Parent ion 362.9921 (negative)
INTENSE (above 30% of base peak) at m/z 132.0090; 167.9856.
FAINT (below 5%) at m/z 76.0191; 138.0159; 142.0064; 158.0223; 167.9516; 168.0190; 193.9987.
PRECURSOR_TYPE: [M-H]-. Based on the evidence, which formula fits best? C14H9Cl2F3N2O2. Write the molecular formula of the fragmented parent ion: C14H8Cl2F3N2O2-. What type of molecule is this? Benzenoids > Benzene and substituted derivatives > N-phenylureas. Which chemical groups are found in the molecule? phenol, urea, benzene ring, trifluoromethyl, aryl chloride. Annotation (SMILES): O=C(Nc1cc(Cl)ccc1O)Nc1cc(C(F)(F)F)ccc1Cl. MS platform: Orbitrap ID-X. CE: 60% (normalized).
